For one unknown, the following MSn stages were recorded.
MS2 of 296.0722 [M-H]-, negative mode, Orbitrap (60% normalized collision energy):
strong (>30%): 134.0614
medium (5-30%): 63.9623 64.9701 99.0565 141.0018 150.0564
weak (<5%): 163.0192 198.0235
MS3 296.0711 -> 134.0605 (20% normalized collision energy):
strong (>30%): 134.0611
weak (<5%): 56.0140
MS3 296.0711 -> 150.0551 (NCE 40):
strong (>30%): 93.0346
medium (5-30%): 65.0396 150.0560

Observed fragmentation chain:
C12H14N3O4S- -(C4H6N2O3S)-> C8H8NO-
Which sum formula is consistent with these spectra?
C12H15N3O4S
In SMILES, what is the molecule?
CNC(=O)c1cccc(S(=O)(=O)N2CCNC(=O)C2)c1
